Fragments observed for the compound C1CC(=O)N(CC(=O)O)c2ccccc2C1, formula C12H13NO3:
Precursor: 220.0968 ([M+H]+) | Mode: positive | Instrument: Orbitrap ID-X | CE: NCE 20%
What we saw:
>30%: 174.0913 [C11H12NO+] / 146.0963 [C10H12N+]
5-30%: 202.0863 [C12H12NO2+] / 220.0969 [C12H14NO3+]
<5%: 118.0650 [C8H8N+]
